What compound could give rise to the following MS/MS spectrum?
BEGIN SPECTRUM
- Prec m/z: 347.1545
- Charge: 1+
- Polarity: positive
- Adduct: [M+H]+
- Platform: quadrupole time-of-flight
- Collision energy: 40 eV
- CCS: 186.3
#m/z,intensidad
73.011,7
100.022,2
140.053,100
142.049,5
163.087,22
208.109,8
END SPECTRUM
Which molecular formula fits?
C17H22N4O2S
Top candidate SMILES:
Cc1cnc(C(C)(C)NC(=O)c2cc(N3CCOCC3)ccn2)s1
